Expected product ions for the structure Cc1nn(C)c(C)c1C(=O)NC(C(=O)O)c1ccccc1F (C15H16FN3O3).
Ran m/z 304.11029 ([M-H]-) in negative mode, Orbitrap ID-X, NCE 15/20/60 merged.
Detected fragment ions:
BIG PEAKS: 102.03455 [C7H4N-] / 134.07203 [C7H8N3-] / 137.07173 [C7H9N2O-] / 240.11412 [C14H14N3O-] / 260.12038 [C14H15FN3O-]
MID-SIZE PEAKS: 75.02344 [C6H3-] / 95.02967 [C6H4F-]
SMALL PEAKS: 41.99814 [CNO-] / 93.04512 [C5H5N2-] / 131.03722 [C8H5NO-] / 146.02442 [C8H4NO2-] / 196.06340
